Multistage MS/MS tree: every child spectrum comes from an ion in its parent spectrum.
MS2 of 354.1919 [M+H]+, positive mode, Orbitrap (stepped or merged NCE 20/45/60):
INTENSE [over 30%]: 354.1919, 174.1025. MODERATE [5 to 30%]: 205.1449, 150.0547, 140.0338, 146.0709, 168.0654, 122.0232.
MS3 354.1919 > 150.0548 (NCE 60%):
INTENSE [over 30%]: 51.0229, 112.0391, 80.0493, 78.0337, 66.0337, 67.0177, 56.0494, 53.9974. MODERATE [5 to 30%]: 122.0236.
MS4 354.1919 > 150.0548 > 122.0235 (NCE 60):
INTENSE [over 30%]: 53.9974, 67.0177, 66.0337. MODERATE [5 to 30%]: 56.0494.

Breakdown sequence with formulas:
C19H24N5O2+ -(C11H16N4)-> C8H8NO2+ -(C2H4)-> C6H4NO2+
1. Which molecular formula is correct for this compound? C19H23N5O2
2. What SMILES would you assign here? CCOc1ncccc1C(=O)N(C)C1CN(c2cc3c(nn2)CCC3)C1
